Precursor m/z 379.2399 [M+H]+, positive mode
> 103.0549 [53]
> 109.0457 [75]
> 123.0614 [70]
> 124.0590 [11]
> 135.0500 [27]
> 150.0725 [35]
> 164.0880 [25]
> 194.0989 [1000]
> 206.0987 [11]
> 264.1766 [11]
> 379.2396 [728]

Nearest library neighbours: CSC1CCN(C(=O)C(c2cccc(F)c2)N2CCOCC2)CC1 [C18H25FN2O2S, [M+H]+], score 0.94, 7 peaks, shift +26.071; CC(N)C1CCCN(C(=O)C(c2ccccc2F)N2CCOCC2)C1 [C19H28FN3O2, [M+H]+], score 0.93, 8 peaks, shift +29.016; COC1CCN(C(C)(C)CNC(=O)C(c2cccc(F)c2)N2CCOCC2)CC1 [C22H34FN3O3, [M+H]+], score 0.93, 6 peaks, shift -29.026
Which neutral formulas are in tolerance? C21H31FN2O3 (+2.0 ppm), C20H36ClFO3 (-2.8 ppm), C24H30N2O2 (+5.0 ppm); 35 CHNOPSFCl formulas within 10 ppm
Deduce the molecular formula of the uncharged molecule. C21H31FN2O3
Which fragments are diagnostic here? 109.0457 = fluorobenzyl
List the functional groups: amide; tertiary amine; benzene ring; morpholine; aryl fluoride
Structure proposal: c1(F)cccc(C(C(=O)NC2CCOC(CC(C)C)C2)N2CCOCC2)c1
Instrument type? Bruker timsTOF Pro 2
Which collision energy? stepped 20/40/60 eV
Collision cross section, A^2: 197.9
